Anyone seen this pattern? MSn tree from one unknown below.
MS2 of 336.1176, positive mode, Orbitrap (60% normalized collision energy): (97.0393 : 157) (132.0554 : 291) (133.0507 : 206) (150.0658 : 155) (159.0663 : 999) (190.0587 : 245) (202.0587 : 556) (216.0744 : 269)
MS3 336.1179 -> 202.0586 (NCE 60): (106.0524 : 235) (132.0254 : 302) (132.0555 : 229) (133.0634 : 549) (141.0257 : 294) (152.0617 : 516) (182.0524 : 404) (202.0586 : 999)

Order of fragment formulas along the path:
C14H13F3N7+ -(C6H6N4)-> C8H7F3N3+
Adduct	[M+H]+
Formula	C14H12F3N7
Smiles	CN(c1nccc(C(F)(F)F)n1)C1CN(c2nccnc2C#N)C1
